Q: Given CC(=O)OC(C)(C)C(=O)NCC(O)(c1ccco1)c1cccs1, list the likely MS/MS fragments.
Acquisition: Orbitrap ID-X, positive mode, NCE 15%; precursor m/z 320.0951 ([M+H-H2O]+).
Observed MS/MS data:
260.0741	100
232.0794	79
217.0685	3
215.0530	7
214.0688	3
190.0325	8
129.0548	3
59.0492	4
